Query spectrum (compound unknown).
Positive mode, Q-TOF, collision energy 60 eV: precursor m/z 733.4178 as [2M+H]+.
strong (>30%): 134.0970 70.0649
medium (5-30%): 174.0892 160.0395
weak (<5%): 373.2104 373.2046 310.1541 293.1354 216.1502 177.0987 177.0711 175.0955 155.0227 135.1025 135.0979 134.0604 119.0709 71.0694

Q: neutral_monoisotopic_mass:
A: 366.2056
Q: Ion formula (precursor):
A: C42H53N8O4+
Q: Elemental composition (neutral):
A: C21H26N4O2
Q: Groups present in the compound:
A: amide, urea, benzene ring, pyrrolidine
Q: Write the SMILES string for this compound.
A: c1ccn(C)c1C1CCCN1C(=O)NCc1cccc(C(=O)NC2CC2)c1
